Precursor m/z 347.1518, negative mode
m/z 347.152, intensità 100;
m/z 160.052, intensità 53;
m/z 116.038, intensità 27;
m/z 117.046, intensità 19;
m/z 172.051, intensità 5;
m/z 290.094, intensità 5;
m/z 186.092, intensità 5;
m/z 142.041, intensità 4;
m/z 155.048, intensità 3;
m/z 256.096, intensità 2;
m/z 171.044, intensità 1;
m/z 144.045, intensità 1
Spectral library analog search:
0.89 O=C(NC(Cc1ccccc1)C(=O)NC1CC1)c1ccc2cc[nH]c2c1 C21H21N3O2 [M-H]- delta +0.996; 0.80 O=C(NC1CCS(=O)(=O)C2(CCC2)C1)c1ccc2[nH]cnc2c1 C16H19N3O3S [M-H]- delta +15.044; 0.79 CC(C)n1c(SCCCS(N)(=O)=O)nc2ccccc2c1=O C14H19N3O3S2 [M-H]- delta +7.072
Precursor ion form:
[M-H]-
Formula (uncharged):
C20H20N4O2
SMILES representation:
O=C(NC(Cc1ccccc1)C(=O)NC1CC1)c1cccc2[nH]ncc12
MS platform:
Bruker timsTOF Pro 2
CE:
stepped 20/40/60 eV
Collision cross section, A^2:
187.8
